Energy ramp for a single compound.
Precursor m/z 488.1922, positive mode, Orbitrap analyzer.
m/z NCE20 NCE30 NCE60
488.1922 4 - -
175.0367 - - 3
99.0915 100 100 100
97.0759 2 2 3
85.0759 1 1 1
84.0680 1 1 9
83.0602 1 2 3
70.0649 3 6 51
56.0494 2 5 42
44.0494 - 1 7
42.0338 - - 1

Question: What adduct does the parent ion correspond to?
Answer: [M+H]+
Question: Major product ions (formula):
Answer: 99.0915 C5H11N2+, 70.0649 C4H8N+, 56.0494 C3H6N+
Question: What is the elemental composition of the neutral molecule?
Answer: C24H24F3N5O3
Question: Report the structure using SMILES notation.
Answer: Cc1cc(-c2nc(CN3CCNCC3)no2)cc2c1C(=O)N(Cc1ccc(OC(F)(F)F)cc1)C2
